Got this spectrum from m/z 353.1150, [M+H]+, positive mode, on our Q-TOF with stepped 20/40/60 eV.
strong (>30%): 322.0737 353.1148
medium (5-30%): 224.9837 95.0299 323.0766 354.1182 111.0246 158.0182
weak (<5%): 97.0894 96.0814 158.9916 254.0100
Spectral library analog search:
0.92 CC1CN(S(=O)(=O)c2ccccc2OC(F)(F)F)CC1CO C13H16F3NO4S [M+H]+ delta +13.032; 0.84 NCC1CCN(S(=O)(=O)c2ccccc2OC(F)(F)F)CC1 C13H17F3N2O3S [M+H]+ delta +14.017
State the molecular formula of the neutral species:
C14H19F3N2O3S
Interpreted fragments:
322.0737 C13H15F3NO3S+, 224.9837 C7H4F3O3S+, 97.0894 C6H11N+, 96.0814 C6H10N+
Report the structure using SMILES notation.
CNCC1CCN(S(=O)(=O)c2ccccc2OC(F)(F)F)CC1
